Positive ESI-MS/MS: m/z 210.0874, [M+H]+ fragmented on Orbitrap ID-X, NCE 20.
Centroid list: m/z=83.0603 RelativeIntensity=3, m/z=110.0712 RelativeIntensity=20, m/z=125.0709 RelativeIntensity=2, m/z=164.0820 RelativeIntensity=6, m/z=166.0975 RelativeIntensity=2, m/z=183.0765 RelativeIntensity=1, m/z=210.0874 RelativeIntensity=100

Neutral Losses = CH2O2 (formic acid (or H2O + CO)) to 164.0820
Formula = C9H11N3O3
Groups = carboxylic acid, lactam, pyrazole
Smiles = Cn1cc(N2CC(C(=O)O)CC2=O)cn1
